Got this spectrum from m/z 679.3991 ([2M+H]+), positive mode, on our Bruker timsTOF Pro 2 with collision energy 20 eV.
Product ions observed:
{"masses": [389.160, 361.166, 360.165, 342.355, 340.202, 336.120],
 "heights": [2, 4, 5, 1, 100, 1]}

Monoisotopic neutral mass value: 339.1947
Top-ranked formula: C20H25N3O2
Fragment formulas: 340.202 C20H26N3O2+
